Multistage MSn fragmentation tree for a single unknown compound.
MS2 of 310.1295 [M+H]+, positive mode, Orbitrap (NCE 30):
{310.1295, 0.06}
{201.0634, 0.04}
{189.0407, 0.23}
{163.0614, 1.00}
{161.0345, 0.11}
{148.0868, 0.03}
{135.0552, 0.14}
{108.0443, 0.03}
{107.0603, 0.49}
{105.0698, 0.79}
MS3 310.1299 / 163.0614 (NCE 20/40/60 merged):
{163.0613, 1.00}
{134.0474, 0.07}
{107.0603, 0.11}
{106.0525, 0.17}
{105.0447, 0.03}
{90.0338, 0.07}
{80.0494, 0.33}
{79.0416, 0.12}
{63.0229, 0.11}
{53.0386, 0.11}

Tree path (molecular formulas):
C16H16N5O2+, minus C9H9NO gives C7H7N4O+
formula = C16H15N5O2
smiles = O=C(NCCc1ccccc1)Nc1ccc2[nH]nnc(=O)c2c1
